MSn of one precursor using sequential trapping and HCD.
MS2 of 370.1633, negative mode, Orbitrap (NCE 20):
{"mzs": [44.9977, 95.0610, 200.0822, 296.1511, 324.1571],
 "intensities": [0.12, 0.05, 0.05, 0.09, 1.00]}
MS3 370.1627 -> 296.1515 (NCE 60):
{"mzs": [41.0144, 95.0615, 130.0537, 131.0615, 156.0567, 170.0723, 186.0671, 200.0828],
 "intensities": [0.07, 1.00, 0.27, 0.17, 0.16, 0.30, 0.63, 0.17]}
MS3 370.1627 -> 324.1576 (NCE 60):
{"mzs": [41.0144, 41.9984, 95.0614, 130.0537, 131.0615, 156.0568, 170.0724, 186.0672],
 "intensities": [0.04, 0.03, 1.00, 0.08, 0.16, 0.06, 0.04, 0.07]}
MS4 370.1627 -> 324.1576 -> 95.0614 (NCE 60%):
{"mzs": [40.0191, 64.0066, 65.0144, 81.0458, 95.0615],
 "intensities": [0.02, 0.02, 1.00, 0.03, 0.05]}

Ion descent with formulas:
C17H20N7O3- -(CH2O2)-> C16H18N7O- -(C11H11N5O)-> C5H7N2-
{"adduct": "[M+HCOO]-", "formula": "C16H19N7O", "smiles": "Cc1cc(C)n(CCNC(=O)c2ccc(C)c(-n3cnnn3)c2)n1", "name": "EiM08-40251"}
